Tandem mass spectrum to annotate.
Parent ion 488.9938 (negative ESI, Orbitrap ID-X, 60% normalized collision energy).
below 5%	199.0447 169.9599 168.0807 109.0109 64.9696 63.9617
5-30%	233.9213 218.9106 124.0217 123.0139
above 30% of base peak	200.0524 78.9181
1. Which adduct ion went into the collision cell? [M-H]-
2. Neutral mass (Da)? 490.0020
3. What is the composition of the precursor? C21H18BrN2O3S2-
4. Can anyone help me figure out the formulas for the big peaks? 233.9213 C6H5BrNO2S-, 200.0524 C12H10NS-, 124.0217 C6H6NS-, 123.0139 C6H5NS-, 78.9181 Br-
5. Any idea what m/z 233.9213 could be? C6H5BrNO2S-
6. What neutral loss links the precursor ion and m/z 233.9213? C15H13NOS
7. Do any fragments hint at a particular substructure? 78.9181 = bromide
8. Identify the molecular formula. C21H19BrN2O3S2
9. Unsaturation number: 13
10. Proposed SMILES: CC(NS(=O)(=O)c1ccc(Br)cc1)C(=O)Nc1ccccc1Sc1ccccc1
